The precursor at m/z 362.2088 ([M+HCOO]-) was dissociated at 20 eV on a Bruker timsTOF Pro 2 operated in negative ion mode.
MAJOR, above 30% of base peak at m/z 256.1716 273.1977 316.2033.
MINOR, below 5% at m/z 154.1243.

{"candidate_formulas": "C18H27N3O2 (+0.9 ppm), C11H27N9S (-1.3 ppm), C16H32NO3P (-4.4 ppm), C13H27F4N3O (+5.0 ppm); 12 CHNOPSFCl formulas within 10 ppm", "formula": "C18H27N3O2", "fragments": "316.2033 C18H26N3O2-; 273.1977 C17H25N2O-; 256.1716 C17H22NO-", "smiles": "Cc1cccc(C(CC(=O)NC2CCCCCC2)NC(N)=O)c1"}
